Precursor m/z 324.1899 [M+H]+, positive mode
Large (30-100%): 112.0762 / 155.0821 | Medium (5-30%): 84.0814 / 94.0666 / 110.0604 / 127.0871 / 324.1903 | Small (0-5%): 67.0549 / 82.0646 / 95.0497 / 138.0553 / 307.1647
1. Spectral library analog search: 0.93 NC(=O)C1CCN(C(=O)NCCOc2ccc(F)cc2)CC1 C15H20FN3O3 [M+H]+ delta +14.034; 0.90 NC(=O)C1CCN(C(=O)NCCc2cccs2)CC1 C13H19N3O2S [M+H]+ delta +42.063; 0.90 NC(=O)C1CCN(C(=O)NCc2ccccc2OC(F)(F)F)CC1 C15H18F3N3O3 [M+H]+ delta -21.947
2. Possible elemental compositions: C14H24F3N3O2 (+1.7 ppm), C14H27F2N3OS (-5.2 ppm), C16H25N3O4 (-5.8 ppm), C16H31ClFNS (-7.3 ppm), C9H25N9O2S (-7.9 ppm); 24 CHNOPSFCl formulas within 10 ppm
3. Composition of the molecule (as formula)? C14H24F3N3O2
4. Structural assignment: CC(C)(C)CC(NC(=O)N1CCC(C(N)=O)CC1)C(F)(F)F
5. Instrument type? Bruker timsTOF Pro 2
6. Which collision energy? stepped 20/40/60 eV
7. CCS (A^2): 171.7
